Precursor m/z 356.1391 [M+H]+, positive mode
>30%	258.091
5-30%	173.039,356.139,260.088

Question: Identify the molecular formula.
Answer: C14H21N5O4S
Question: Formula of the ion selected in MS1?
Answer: C14H22N5O4S+
Question: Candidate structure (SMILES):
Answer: CCc1noc(C2CC(O)CN2S(=O)(=O)c2cnn(C(C)C)c2)n1
Question: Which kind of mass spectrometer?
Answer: Bruker timsTOF Pro 2
Question: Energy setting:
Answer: 20 eV
Question: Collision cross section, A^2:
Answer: 180.7
